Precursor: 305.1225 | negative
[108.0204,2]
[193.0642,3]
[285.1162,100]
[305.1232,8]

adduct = [M-H]-
formula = C15H16F2N4O
groups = amide, pyridine, pyrazole
name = 3,3-difluoro-N-{1-[(pyridin-4-yl)methyl]-1H-pyrazol-4-yl}cyclopentane-1-carboxamide
smiles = O=C(Nc1cnn(Cc2ccncc2)c1)C1CCC(F)(F)C1
instrument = Bruker timsTOF Pro 2
collision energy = 20 eV
ccs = 177.1
